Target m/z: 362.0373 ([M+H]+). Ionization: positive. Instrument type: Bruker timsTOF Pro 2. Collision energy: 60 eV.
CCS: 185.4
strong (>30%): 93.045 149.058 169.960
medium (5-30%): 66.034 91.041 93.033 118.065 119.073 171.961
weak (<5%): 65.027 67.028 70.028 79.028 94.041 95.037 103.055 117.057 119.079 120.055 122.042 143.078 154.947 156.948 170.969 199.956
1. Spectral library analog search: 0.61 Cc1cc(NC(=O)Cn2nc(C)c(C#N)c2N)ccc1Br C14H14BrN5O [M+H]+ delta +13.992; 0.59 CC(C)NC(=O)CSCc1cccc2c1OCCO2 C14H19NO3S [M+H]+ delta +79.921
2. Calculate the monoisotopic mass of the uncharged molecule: 361.0287
3. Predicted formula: C13H12BrN7O
4. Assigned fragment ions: 169.960 C6H5BrN+; 149.058 C5H5N6+; 91.041 C6H5N+
5. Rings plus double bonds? 11
6. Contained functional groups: amide; benzene ring; aryl bromide
7. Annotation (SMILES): O=C(CCNc1ccc2nnnn2n1)Nc1ccc(Br)cc1
